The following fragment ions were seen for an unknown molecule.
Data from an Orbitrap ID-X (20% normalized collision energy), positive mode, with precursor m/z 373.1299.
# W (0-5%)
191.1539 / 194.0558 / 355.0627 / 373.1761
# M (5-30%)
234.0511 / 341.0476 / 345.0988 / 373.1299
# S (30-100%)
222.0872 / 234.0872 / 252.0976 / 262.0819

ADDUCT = [M+H]+
FORMULA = C18H17FN4O4
SMILES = CCOc1ccnc2c1c(=O)n(CC(=O)Nc1ccccc1F)c(=O)n2C
